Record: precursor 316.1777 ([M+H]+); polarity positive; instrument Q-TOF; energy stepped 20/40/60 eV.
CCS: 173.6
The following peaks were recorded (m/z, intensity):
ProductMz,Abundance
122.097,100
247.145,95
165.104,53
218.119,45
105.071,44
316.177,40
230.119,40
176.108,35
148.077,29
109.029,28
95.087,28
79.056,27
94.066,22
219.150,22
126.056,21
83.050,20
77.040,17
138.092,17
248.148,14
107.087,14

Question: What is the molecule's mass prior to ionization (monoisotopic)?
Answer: 315.1695
Question: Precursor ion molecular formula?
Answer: C16H22N5O2+
Question: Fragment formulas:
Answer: 247.145 C14H19N2O2+; 165.104 C9H13N2O+; 122.097 C8H12N+
Question: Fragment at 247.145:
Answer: C14H19N2O2+
Question: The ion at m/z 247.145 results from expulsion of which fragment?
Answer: C2H3N3
Question: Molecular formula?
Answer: C16H21N5O2
Question: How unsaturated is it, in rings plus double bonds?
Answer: 9
Question: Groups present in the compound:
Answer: amide, primary amine, furan
Question: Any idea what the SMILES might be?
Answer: NC1CC12CCC(NC(=O)c1ccc(Cn3ccnn3)o1)CC2
